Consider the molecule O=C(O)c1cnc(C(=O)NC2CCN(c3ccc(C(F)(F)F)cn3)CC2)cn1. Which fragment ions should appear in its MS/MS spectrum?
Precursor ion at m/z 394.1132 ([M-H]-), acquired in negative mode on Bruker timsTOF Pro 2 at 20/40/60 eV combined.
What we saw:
# 质荷比	相对强度	归属
79.031	5	C4H3N2-
270.086	3	C12H11F3N3O-
330.119	12
350.125	100	C16H15F3N5O-
394.115	19	C17H15F3N5O3-
Collision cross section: 207.7
